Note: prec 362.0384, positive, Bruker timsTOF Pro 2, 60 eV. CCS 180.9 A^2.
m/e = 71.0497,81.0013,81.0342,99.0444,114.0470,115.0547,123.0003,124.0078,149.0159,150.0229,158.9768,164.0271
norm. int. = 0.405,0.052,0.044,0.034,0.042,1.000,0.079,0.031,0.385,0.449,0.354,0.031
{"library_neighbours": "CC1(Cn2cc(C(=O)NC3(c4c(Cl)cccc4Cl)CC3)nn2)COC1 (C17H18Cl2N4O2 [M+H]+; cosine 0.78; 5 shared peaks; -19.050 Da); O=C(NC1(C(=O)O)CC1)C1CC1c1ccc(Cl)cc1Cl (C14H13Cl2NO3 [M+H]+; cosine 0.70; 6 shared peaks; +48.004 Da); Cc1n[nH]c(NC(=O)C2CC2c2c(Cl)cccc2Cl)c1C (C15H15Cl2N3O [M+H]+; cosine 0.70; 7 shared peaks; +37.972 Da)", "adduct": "[M+H]+", "formula": "C15H17Cl2NO3S", "precursor_ion": "C15H18Cl2NO3S+", "groups": "amide; sulfone; benzene ring; aryl chloride", "smiles": "CS(=O)(=O)C1(C(=O)NC2CC2c2ccc(Cl)cc2Cl)CCC1"}
